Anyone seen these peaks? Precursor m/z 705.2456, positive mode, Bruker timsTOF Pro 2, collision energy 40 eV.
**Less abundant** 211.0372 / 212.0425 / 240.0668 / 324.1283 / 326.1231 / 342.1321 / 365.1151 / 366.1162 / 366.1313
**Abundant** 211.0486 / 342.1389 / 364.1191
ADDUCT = [2M+Na]+
FORMULA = C16H23NO5S
SMILES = CC(C)C(CNS(=O)(=O)c1ccc2c(c1)CC(C)(C)O2)C(=O)O
NAME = 2-[(2,2-dimethyl-2,3-dihydro-1-benzofuran-5-sulfonamido)methyl]-3-methylbutanoic acid
